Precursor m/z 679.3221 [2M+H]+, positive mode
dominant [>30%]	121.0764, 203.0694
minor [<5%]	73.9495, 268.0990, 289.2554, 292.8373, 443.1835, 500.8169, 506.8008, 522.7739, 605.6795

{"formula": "C19H21N3O3", "fragments": "203.0694 C12H11O3+; 121.0764 C7H9N2+", "smiles": "O=C(NC1CCc2cn[nH]c2C1)C1CC1c1ccc2c(c1)OCCO2", "instrument": "Bruker timsTOF Pro 2", "collision_energy": "60 eV", "ccs": "234.7"}
